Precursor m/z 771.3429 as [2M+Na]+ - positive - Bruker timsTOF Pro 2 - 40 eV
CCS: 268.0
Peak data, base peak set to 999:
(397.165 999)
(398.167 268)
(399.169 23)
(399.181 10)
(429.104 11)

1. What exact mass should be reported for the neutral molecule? 374.1754
2. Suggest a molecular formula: C19H23FN4O3
